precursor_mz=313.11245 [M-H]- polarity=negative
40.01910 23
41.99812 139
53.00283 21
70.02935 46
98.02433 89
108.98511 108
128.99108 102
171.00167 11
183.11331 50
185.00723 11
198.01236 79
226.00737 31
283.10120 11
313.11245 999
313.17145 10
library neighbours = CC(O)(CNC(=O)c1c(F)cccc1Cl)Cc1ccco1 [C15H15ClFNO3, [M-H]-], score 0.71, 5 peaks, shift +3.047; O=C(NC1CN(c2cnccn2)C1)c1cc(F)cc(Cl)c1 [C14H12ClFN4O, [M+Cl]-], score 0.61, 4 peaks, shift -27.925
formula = C15H20ClFN2O2
fragments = 198.01236 C9H6ClFNO-; 128.99108 C6H3ClF-; 108.98511 C6H2Cl-; 98.02433 C4H4NO2-; 41.99812 CNO-
smiles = C1CCCN(CC(CO)NC(=O)c2cc(F)cc(Cl)c2)C1
instrument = Orbitrap ID-X, MSn scans merged into one pseudo-MS2
collision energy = stepped or merged NCE 20/40/45/60
